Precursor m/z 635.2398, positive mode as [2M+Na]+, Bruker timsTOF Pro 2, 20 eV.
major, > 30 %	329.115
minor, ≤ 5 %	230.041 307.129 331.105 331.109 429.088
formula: C12H22N2O5S
